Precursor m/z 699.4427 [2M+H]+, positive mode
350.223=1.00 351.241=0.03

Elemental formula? C19H28FN3O2
Which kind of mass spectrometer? Bruker timsTOF Pro 2
CE: 20 eV
Collision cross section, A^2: 277.7
